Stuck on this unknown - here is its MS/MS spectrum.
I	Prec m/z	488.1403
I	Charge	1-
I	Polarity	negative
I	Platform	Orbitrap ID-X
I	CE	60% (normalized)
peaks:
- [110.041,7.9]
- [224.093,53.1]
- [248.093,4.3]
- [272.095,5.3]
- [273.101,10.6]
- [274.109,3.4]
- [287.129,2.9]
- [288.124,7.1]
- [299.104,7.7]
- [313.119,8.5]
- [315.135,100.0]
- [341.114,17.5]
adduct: [M+Cl]-
formula: C25H20FN7O
smiles: Cn1cc(-c2ccc3c(Nc4cccc(NC(=O)Nc5cccc(F)c5)c4)ncnc3c2)cn1
name: SP-96
